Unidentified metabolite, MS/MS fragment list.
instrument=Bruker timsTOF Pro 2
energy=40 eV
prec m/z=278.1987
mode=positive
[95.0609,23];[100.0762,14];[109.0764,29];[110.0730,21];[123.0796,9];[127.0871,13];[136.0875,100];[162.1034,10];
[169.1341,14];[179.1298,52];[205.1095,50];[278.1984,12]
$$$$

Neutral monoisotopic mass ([M+H]+): 278.1987 - 1.0073 = 277.1914 Da
7 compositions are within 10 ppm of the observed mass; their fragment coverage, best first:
C14H23N5O +4.2 ppm, 100%
C12H28N3O2P -1.8 ppm, 34%
C13H27NO5 +9.0 ppm, 34%
The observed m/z 109.0764 matches C6H9N2+, which is contained in C14H23N5O and absent from C13H27NO5.
Result: C14H23N5O explains the most MS/MS signal at +4.2 ppm, RDBE 6.
Identify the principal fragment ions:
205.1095 C10H13N4O+, loss of C4H11N
179.1298 C9H15N4+, loss of C5H9NO
136.0875 C7H10N3+, loss of C7H14N2O
109.0764 C6H9N2+, loss of C8H15N3O
95.0609 C5H7N2+, loss of C9H17N3O
The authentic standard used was N-methyl-4-(2-methylpyrimidin-4-yl)-N-(propan-2-yl)piperazine-1-carboxamide, C14H23N5O, SMILES n1ccc(N2CCN(C(=O)N(C)C(C)C)CC2)nc1C.
